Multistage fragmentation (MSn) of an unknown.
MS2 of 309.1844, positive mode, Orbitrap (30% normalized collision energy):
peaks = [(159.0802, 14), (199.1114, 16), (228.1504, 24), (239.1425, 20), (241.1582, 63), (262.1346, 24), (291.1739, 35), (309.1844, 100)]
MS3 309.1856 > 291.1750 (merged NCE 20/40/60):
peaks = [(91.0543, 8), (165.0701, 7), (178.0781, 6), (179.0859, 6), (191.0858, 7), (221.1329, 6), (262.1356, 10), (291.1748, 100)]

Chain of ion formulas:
C21H25O2+ -(H2O)-> C21H23O+
Adduct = [M+H]+
Formula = C21H24O2
Smiles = C#CC1(O)CCC2C3CCC4=CC(=O)CCC4=C3C=CC21CC
Name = Gestrinone
